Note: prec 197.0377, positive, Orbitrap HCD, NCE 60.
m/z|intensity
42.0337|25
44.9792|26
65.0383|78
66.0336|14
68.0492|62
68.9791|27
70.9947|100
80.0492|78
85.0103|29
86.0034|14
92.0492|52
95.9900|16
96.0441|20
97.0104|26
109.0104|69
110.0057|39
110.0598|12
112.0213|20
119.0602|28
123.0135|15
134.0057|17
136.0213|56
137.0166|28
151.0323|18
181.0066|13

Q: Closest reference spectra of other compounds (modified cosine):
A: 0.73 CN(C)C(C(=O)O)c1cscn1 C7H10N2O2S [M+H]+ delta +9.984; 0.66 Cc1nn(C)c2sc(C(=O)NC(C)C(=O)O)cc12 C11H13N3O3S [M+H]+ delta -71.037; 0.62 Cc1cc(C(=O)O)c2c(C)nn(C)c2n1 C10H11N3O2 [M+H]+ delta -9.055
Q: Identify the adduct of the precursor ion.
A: [M+H]+
Q: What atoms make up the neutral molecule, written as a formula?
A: C8H8N2O2S
Q: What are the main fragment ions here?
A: 151.0323 C7H7N2S+, 137.0166 C6H5N2S+, 136.0213 C7H6NS+
Q: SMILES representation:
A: Cc1nn(C)c2sc(C(=O)O)cc12
